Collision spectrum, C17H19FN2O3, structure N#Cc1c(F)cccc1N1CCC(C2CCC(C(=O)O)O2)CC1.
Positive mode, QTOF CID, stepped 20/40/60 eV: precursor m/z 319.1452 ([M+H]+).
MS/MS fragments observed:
Dominant (> 30 %): [149.052 [C8H6FN2+], 319.146 [C17H20FN2O3+]]
Intermediate (5–30 %): [122.040 [C7H5FN+], 147.036 [C8H4FN2+], 163.067 [C9H8FN2+], 186.072 [C12H9FN+], 200.085, 212.087 [C14H11FN+], 273.140 [C16H18FN2O+]]
Minor (≤ 5 %): [79.055 [C6H7+], 91.054 [C7H7+], 102.034 [C7H4N+], 124.056 [C7H7FN+], 175.068 [C10H8FN2+], 185.065 [C12H8FN+], 199.076, 201.084 [C12H10FN2+], 229.114 [C14H14FN2+], 255.129 [C16H16FN2+], 256.117 [C16H15FNO+]]
Collision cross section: 163.6
